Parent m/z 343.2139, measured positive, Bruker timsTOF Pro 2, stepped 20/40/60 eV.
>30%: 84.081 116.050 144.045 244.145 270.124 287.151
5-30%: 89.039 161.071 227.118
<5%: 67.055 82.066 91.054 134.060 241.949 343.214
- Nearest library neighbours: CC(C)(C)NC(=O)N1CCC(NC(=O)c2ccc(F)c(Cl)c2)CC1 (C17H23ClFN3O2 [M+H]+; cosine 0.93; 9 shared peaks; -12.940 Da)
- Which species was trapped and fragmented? [M+H]+
- Write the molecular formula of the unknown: C19H26N4O2
- Structure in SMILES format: C(=O)(NC1CCN(C(=O)NC(C)(C)C)CC1)c1cccc(CC#N)c1
- Compound: N-tert-butyl-4-[3-(cyanomethyl)benzamido]piperidine-1-carboxamide
